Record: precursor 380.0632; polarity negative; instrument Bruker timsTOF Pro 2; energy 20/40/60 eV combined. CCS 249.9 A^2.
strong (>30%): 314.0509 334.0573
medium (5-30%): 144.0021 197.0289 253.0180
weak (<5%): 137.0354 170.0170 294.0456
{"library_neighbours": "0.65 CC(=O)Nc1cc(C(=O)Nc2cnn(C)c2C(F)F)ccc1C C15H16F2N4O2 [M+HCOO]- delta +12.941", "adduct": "[M+HCOO]-", "formula": "C13H13ClF3N3O2", "fragments": "334.0573 C13H12ClF3N3O2-; 314.0509 C13H11ClF2N3O2-; 253.0180 C11H7ClFN2O2-; 197.0289 C9H7ClFN2-; 144.0021 C6H4ClFN-", "smiles": "O=C(NCC(F)F)NC1CCN(c2ccc(Cl)c(F)c2)C1=O"}
